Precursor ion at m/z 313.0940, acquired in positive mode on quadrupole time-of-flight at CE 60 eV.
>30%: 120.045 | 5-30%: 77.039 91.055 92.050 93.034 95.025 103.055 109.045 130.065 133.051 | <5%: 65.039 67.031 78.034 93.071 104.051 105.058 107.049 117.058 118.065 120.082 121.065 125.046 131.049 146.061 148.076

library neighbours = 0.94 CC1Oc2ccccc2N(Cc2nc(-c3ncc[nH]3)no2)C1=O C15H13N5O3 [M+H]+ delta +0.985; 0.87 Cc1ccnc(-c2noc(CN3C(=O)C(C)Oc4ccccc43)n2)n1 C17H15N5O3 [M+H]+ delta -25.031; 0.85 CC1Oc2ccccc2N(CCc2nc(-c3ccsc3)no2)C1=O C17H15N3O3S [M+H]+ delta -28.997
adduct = [M+H]+
neutral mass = 312.0859
candidate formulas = C14H20Cl2F2O (+2.6 ppm), C15H12N4O4 (+2.8 ppm), C10H12F4N4O3 (+7.0 ppm); 56 CHNOPSFCl formulas within 10 ppm
formula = C15H12N4O4
fragments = 120.045 C7H6NO+, 103.055 C8H7+, 93.034 C6H5O+, 92.050 C6H6N+, 77.039 C6H5+
diagnostic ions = 77.039 = phenyl
smiles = CC1Oc2ccccc2N(Cc2nc(-c3cocn3)no2)C1=O
